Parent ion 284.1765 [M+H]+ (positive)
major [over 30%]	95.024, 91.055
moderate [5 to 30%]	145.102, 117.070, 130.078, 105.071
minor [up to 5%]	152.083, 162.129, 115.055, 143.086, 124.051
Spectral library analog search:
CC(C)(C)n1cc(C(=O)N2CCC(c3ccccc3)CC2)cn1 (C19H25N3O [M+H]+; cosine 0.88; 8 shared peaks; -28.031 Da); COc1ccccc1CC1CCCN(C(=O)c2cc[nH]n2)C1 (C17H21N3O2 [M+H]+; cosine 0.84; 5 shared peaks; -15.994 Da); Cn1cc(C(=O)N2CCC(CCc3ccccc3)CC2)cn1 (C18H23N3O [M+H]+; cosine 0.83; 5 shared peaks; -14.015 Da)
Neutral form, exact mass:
283.1685
Write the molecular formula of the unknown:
C17H21N3O
Candidate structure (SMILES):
CCn1nccc1C(=O)N1CC(CC)(c2ccccc2)C1
Which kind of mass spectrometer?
Bruker timsTOF Pro 2
Energy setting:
40 eV
CCS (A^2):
174.0
